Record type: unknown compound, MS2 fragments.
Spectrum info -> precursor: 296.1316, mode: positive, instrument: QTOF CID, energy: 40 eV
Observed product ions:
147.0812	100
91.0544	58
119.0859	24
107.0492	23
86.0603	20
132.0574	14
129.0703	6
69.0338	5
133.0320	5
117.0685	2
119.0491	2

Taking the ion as [M+H]+, the neutral mass is 296.1316 - 1.0073 = 295.1243 Da.
23 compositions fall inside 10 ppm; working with C15H21NO3S (+0.4 ppm; RDBE 6).
How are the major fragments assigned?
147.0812 C10H11O+, loss of C5H11NO2S
132.0574 C9H8O+, loss of C6H14NO2S
129.0703 C10H9+, loss of C5H13NO3S
119.0859 C9H11+, loss of C6H11NO3S
107.0492 C7H7O+, loss of C8H15NO2S
91.0544 C7H7+, loss of C8H15NO3S; benzyl/tropylium
86.0603 C4H8NO+, loss of C11H14O2S
Explained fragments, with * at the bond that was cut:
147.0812 *C1CCCOc2ccccc21
132.0574 *CCCOc1ccccc1*
107.0492 *COc1ccccc1*
86.0603 *CC(C)C(=O)N*
Best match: CC(CS(C)=O)C(=O)NC1CCCOc2ccccc21 [C15H21NO3S]
